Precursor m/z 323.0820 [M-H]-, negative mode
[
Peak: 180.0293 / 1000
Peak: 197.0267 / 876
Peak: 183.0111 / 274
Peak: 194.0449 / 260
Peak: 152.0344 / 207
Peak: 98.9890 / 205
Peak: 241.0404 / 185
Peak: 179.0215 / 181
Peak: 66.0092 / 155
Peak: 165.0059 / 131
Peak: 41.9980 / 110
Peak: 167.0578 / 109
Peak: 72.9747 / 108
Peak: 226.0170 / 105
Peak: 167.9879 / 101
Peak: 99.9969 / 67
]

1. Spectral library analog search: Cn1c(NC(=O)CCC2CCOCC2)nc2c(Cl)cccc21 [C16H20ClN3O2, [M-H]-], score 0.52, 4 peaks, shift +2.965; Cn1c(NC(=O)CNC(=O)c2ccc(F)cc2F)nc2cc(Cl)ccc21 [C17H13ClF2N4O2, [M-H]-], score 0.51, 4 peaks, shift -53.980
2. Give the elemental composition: C13H16N4O4S
3. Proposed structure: N(C(=O)CSc1cn[nH]n1)c1cc(OC)c(OC)c(OC)c1
4. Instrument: Orbitrap ID-X
5. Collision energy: 60% (normalized)
